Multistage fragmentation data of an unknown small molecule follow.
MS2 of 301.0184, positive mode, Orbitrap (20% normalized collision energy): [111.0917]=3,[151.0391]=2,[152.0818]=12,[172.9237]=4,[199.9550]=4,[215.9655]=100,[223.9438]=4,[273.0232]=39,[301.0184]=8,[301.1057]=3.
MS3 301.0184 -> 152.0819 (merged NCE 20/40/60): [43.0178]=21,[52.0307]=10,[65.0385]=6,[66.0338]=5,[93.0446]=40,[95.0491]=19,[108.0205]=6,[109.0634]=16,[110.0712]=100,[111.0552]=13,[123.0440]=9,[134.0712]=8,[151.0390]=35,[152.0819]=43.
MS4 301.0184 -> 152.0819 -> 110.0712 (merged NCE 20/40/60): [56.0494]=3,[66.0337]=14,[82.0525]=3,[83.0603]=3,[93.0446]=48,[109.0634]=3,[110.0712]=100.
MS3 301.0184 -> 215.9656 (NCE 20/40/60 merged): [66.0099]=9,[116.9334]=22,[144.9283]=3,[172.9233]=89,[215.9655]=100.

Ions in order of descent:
C11H14BrN2O3+ -(C4H7NO)-> C7H7BrNO2+
1. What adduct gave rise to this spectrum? [M+H]+
2. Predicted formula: C11H13BrN2O3
3. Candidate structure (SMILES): CCC1C(=O)NCCN1C(=O)c1ccc(Br)o1
